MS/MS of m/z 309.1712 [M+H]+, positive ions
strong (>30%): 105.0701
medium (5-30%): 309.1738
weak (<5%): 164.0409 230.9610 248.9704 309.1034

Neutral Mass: 308.1637
Candidate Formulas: C18H20N4O (+0.7 ppm), C10H24N6O3S (+2.8 ppm), C16H25N2O2P (-4.7 ppm); 11 CHNOPSFCl formulas within 5 ppm
Formula: C18H20N4O
Fragments: 105.0701 C8H9+
Name: N-[(4-METHYLPHENYL)METHYL]-7-(PROPAN-2-YL)PYRAZOLO[1,5-A]PYRIMIDINE-5-CARBOXAMIDE
Smiles: Cc1ccc(CNC(=O)c2cc(C(C)C)n3nccc3n2)cc1
Instrument: Orbitrap ID-X
Collision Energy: NCE 15
